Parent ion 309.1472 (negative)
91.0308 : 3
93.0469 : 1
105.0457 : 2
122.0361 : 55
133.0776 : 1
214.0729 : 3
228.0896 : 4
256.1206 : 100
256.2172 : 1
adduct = [M-H]-
candidate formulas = C13H27O6P (-0.2 ppm), C16H18N6O (+0.9 ppm), C15H22F4O2 (-3.6 ppm); 30 CHNOPSFCl formulas within 10 ppm
formula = C16H18N6O
fragments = 256.1206 C13H14N5O-, 228.0896 C11H10N5O-, 122.0361 C5H4N3O-
smiles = Cc1cc(NC(=O)c2ccc(NC3CC3)nc2)n(CCC#N)n1
instrument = Bruker timsTOF Pro 2
collision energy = stepped 20/40/60 eV
ccs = 182.7
